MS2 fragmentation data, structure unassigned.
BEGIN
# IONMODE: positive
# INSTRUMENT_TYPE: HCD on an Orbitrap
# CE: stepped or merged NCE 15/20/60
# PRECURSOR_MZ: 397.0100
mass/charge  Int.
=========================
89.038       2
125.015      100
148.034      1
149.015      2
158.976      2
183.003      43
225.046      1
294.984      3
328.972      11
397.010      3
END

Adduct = [M+H]+
Formula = C18H15Cl3N2S
Groups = thioether, benzene ring, imidazole, aryl chloride
Smiles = Clc1ccc(CSC(Cn2ccnc2)c2ccc(Cl)cc2Cl)cc1
